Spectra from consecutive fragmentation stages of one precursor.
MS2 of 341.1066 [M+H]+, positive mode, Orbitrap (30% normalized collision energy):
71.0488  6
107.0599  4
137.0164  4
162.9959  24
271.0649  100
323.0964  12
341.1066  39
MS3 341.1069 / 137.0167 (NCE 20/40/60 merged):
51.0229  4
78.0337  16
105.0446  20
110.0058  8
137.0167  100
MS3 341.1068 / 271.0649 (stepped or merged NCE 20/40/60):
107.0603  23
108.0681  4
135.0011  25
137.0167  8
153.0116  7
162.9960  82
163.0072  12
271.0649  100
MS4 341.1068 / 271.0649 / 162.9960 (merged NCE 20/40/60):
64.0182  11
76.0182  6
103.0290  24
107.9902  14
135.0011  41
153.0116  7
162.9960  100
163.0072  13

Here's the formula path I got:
C17H17N4O2S+, minus C11H12N2O2 gives C6H5N2S+
C17H17N4O2S+, minus C4H6O gives C13H11N4OS+, minus C6H8N2 gives C7H3N2OS+
Q: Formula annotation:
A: C17H16N4O2S
Q: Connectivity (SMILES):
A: CCCC(=O)Nc1ccc(NC(=O)c2ccc3nsnc3c2)cc1
Q: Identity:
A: N-[4-(butanoylamino)phenyl]-2,1,3-benzothiadiazole-5-carboxamide
